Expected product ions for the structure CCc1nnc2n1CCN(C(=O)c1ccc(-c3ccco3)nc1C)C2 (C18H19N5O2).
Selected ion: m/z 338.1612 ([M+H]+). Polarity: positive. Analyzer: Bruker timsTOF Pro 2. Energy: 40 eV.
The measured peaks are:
dominant:
158.0606 [C10H8NO+] / 186.0557 [C11H8NO2+]
intermediate:
103.0551 / 130.0660 [C9H8N+] / 131.0499 / 140.0504 [C10H6N+] / 213.0670 [C12H9N2O2+] / 338.1624 [C18H20N5O2+]
minor:
151.0987 [C7H11N4+] / 188.0717 [C11H10NO2+]
CCS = 187.9
